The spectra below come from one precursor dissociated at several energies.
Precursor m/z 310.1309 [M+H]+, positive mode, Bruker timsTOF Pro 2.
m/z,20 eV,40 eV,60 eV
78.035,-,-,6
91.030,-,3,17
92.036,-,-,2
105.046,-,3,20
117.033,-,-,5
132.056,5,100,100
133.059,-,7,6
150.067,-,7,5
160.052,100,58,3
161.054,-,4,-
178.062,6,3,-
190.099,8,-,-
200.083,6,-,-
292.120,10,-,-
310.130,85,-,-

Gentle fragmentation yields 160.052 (C8H6N3O+) as the main ion, while stronger fragmentation makes 132.056 (C7H6N3+) the main ion.
{"formula": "C16H15N5O2", "smiles": "C1C(C)Oc2ncccc2N1C(=O)c1ccnc2c1ncn2C"}
